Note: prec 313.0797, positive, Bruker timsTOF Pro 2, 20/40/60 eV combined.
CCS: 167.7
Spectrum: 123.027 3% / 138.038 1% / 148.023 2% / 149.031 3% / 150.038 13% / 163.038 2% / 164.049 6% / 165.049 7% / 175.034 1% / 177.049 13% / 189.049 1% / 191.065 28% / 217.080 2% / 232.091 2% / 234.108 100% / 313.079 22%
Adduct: [M+H]+
Neutral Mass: 312.0715
Precursor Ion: C12H17N4O2S2+
Fragments: 234.108 C12H16N3S+, 191.065 C10H11N2S+, 177.049 C9H9N2S+, 165.049 C8H9N2S+, 150.038 C8H8NS+
Formula: C12H16N4O2S2
Rdbe: 7
Groups: aniline nitrogen, sulfonamide, benzene ring, piperazine, thiazole
Smiles: S(N)(=O)(=O)N1CCN(c2nc3c(C)cccc3s2)CC1
